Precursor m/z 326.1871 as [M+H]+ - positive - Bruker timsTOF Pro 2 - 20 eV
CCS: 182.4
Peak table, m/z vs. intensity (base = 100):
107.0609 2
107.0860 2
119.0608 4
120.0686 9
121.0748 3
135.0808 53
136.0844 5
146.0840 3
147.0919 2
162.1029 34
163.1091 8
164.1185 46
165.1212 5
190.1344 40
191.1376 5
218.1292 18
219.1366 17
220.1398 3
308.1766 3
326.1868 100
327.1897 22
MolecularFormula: C19H23N3O2. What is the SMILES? Cc1ccc(OC(C)C(=O)N2CCC(c3ccncn3)CC2)cc1.
